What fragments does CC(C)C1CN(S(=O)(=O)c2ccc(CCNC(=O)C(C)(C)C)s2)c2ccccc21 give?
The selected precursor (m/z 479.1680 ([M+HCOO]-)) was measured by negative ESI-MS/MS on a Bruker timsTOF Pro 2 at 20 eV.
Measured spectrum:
intense, 30-100%: [320.078 [C16H18NO2S2-] 433.162 [C22H29N2O3S2-]]
moderate, 5-30%: [100.077 [C5H10NO-] 224.075 [C11H14NO2S-] 479.167]
faint, 0-5%: [160.113 [C11H14N-] 208.080 [C11H14NOS-] 321.076]
Collision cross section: 205.1
